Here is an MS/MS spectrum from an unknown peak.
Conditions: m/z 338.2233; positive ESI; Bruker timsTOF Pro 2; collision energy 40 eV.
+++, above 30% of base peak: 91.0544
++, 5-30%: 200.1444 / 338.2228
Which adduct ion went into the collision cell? [M+H]+. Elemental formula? C21H27N3O. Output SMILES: C1CCC(C#N)(C(=O)NC2CC3CCC(C2)N3Cc2ccccc2)C1.
